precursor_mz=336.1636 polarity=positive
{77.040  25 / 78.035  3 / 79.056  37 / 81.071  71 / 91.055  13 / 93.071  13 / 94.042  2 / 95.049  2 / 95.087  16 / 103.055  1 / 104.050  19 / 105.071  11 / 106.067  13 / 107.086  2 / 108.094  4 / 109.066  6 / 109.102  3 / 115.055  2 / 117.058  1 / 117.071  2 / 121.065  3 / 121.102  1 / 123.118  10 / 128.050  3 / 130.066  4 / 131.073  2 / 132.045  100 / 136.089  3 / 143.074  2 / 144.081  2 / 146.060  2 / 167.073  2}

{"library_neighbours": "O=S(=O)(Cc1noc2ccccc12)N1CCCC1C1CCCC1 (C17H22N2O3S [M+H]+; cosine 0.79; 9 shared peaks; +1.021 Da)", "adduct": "[M+H]+", "candidate_formulas": "C15H26FNO4S (-1.0 ppm), C18H25NO3S (+2.4 ppm), C14H25NO8 (-5.1 ppm), C19H18FN5 (+5.1 ppm); 35 CHNOPSFCl formulas within 10 ppm", "formula": "C18H25NO3S", "fragments": "132.045 C8H6NO+; 104.050 C7H6N+; 81.071 C6H9+; 79.056 C6H7+; 77.040 C6H5+", "smiles": "CC(C)=CC1C(C(=O)Nc2ccccc2CS(C)(=O)=O)C1(C)C", "instrument": "Bruker timsTOF Pro 2", "collision_energy": "60 eV", "ccs": "180.8"}
